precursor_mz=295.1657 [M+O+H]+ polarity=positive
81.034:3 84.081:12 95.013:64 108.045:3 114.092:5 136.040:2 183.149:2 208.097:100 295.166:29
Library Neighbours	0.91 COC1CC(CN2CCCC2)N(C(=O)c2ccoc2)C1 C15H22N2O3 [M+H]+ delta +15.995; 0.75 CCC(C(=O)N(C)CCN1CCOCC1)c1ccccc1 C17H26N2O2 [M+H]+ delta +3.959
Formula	C15H22N2O3
Rdbe	6
Groups	amide, methoxy, tertiary amine, pyrrolidine, furan
Smiles	COC1CC(CN2CCCC2)N(C(=O)c2ccco2)C1
Name	(2S,4S)-1-(furan-2-carbonyl)-4-methoxy-2-[(pyrrolidin-1-yl)methyl]pyrrolidine
Instrument	Bruker timsTOF Pro 2
Collision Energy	stepped 20/40/60 eV
Ccs	165.9
